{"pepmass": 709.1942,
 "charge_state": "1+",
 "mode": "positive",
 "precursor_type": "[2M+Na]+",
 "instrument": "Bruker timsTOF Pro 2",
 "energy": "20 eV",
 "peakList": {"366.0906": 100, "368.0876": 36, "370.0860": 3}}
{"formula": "C16H22ClNO3S", "rdbe": "6"}
